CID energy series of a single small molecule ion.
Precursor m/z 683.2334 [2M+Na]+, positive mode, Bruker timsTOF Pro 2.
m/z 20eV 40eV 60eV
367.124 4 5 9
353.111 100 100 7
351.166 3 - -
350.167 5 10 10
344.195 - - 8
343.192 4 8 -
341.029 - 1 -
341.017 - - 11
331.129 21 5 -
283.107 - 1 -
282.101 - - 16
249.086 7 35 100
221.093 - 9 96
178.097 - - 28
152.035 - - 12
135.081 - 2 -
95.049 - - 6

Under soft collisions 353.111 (C17H18N2NaO5+) leads; under hard collisions 249.086 (C12H13N2O4+) leads.
Question: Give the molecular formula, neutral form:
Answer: C17H18N2O5
Question: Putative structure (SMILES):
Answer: c1cc([N+](=O)[O-])ccc1OCC(=O)N1CCCC1c1ccc(C)o1
